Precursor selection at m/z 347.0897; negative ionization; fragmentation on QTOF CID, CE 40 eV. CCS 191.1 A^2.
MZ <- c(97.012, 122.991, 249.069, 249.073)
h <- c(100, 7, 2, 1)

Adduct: [M-H]-
Neutral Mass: 348.0966
Candidate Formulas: C8H22FN6O2PS2 (+0.7 ppm), C17H20N2O2S2 (+1.0 ppm), C12H15F3N6OS (-3.0 ppm); 107 CHNOPSFCl formulas within 10 ppm
Formula: C17H20N2O2S2
Groups: amide, piperidine, thiophene
Smiles: Cc1ccc(C(=O)NC2CCN(C(=O)Cc3cccs3)CC2)s1
Name: 5-methyl-N-{1-[2-(thiophen-2-yl)acetyl]piperidin-4-yl}thiophene-2-carboxamide
